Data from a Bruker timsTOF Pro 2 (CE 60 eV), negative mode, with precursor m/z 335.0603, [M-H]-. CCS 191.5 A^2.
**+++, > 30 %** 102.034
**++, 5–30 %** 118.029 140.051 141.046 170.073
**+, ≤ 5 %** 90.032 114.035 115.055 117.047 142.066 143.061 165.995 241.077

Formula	C17H12N4O2S
Smiles	c1ccc(S(=O)(=O)Nc2ccc(-c3ccccc3)nn2)cc1C#N
Name	3-cyano-N-(6-phenylpyridazin-3-yl)benzene-1-sulfonamide
